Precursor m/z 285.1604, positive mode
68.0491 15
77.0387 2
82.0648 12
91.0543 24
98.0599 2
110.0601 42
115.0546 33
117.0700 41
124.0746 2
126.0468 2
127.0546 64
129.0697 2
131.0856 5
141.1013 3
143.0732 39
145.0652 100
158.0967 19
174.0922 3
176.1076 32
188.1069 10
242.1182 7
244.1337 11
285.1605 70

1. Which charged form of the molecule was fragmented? [M+H]+
2. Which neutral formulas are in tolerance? C17H20N2O2 (+2.3 ppm), C12H26FO4P (-7.6 ppm), C10H17FN8O (+7.7 ppm); 23 CHNOPSFCl formulas within 10 ppm
3. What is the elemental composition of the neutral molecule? C17H20N2O2
4. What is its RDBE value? 9
5. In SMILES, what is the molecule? Cc1noc(C)c1CN(C)C(=O)C1CC1c1ccccc1
6. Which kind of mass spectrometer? Bruker timsTOF Pro 2
7. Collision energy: stepped 20/40/60 eV
8. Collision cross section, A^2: 174.1
